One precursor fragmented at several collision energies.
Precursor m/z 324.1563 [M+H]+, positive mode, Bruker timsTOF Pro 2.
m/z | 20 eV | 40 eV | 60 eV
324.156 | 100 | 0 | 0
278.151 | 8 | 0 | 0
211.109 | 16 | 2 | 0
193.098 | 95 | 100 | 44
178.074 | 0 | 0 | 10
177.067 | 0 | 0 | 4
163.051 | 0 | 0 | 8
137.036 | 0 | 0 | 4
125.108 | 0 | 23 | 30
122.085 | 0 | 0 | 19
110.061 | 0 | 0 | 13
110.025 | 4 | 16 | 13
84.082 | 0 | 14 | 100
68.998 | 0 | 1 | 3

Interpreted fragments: 193.098 C10H13N2O2+, 178.074 C9H10N2O2+, 125.108 C7H13N2+, 122.085 C7H10N2+, 110.025 C5H4NO2+. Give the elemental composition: C15H21N3O5. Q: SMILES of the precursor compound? Cc1nc(C(C)(C)C)[nH]c(=O)c1C(=O)N1CCOC(C(=O)O)C1.
